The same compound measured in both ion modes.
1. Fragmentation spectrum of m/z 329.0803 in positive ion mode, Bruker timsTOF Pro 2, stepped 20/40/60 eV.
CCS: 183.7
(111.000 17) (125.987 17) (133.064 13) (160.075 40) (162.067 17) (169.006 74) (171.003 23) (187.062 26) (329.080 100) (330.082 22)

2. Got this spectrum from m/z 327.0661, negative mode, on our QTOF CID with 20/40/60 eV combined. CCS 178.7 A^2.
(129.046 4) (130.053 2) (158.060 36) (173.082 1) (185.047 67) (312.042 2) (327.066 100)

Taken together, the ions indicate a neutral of 328.0730 from 329.0803 as [M+H]+; 328.0734 from 327.0661 as [M-H]-.
Q: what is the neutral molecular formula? C16H13ClN4O2
Q: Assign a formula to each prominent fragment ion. from the [M-H]- precursor, 185.047 C9H5N4O-; 129.046 C8H5N2-
Top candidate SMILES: COc1cc(Cl)ccc1C(=O)Nc1ccc(-c2nnc[nH]2)cc1
